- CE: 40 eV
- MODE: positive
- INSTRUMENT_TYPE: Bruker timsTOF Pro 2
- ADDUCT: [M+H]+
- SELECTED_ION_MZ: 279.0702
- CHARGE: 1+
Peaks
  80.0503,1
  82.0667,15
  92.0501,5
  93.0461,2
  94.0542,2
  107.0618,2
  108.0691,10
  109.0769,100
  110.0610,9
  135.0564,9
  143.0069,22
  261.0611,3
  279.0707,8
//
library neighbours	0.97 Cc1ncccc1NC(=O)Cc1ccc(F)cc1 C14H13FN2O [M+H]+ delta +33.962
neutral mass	278.0622
formula	C14H12ClFN2O
smiles	Cc1ncccc1NC(=O)Cc1cccc(Cl)c1F
